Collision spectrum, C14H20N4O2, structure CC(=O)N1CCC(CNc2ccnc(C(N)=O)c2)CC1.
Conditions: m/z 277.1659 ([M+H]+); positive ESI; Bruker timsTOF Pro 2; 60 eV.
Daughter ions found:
LARGE (30-100%)	98.097
MEDIUM (5-30%)	96.081	94.065	94.029	81.057	80.050	79.054	77.039
